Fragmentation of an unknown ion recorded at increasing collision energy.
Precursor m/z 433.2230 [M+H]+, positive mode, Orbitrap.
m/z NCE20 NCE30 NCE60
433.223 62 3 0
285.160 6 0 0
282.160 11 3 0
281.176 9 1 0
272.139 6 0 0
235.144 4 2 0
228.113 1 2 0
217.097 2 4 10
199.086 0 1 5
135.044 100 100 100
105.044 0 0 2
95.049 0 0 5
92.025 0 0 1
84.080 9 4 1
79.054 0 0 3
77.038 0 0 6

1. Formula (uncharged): C25H28N4O3
2. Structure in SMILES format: O(C)c1ccccc1C(=O)NC1CCN(C(=O)c2cc(-c3ccc(C)cc3C)n[nH]2)CC1
